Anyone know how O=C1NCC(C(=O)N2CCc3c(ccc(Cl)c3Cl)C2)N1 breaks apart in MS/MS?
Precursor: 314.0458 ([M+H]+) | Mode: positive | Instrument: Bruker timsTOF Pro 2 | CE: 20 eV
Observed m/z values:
high	85.0402 202.0196 285.0191 314.0471
mid	297.0187
low	200.0043 241.0297 257.0254
Ion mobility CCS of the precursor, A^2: 174.2
